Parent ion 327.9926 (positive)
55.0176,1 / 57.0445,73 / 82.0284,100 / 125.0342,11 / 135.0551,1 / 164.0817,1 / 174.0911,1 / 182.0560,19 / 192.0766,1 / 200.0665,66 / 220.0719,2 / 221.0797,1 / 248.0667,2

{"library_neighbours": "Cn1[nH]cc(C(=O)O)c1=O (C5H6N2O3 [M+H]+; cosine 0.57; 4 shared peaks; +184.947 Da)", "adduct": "[M+H]+", "neutral_mass": "326.9855", "formula": "C11H10BrN3O4", "rdbe": "8", "smiles": "Cn1c(NC(=O)c2ccc(Br)o2)cc(=O)n(C)c1=O", "instrument": "Orbitrap ID-X", "collision_energy": "NCE 60"}
